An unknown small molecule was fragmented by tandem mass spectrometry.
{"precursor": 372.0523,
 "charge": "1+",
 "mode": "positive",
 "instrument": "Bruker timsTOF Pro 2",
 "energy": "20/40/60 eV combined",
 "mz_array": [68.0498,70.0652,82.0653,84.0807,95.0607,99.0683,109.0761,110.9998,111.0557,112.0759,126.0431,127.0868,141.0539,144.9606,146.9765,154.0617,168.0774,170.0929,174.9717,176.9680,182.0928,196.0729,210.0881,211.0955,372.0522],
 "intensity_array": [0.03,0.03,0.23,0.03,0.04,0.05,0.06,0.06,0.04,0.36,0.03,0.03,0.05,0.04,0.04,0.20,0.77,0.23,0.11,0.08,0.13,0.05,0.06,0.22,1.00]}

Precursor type [M+H]+; M(neutral) = 372.0523 - 1.0073 = 371.0450 Da.
Neutral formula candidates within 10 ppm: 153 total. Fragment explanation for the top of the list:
C10H16F2N5O2PS2 -0.2 ppm, 100%
C12H14N5O5PS -0.8 ppm, 100%
C10H12ClF2N5O6 +1.6 ppm, 99%
C15H15Cl2N3O4 +2.9 ppm, 97%
Tie-break: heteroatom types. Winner C15H15Cl2N3O4 (+2.9 ppm, RDBE 9); runner-up C12H14N5O5PS needs more element kinds.
Assigned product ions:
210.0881 C9H12N3O3+, loss of C6H4Cl2O
182.0928 C8H12N3O2+, loss of C7H4Cl2O2
174.9717 C7H5Cl2O+, loss of C8H11N3O3
170.0929 C7H12N3O2+, loss of C8H4Cl2O2
168.0774 C7H10N3O2+, loss of C8H6Cl2O2
154.0617 C6H8N3O2+, loss of C9H8Cl2O2
112.0759 C6H10NO+, loss of C9H6Cl2N2O3
110.9998 C6H4Cl+, loss of C9H12ClN3O4
82.0653 C5H8N+, loss of C10H8Cl2N2O4
Taken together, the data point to 5-{1-[2-(2,4-dichlorophenoxy)acetyl]piperidin-4-yl}-2,3-dihydro-1,3,4-oxadiazol-2-one (C15H15Cl2N3O4; O=C(COc1ccc(Cl)cc1Cl)N1CCC(c2n[nH]c(=O)o2)CC1).
